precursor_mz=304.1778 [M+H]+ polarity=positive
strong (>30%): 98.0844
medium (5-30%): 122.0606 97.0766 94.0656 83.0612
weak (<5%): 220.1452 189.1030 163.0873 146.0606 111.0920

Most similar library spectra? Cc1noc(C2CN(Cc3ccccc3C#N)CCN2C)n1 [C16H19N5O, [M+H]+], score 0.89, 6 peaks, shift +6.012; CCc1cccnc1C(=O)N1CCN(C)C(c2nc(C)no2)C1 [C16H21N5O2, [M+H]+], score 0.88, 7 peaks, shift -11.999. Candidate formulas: C15H21N5O2 (+3.3 ppm), C12H25ClF3N3 (+5.3 ppm), C10H21F4N5O (+7.6 ppm), C10H19F2N9 (-8.7 ppm); 16 CHNOPSFCl formulas within 10 ppm. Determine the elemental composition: C15H21N5O2. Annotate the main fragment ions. 122.0606 C7H8NO+; 98.0844 C5H10N2+; 97.0766 C5H9N2+; 94.0656 C6H8N+; 83.0612 C4H7N2+. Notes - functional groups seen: tertiary amine; pyridine; piperazine. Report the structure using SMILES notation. Cc1ccc(O)c(CN2CCN(C)C(c3nc(C)no3)C2)n1. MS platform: Bruker timsTOF Pro 2. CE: 40 eV.
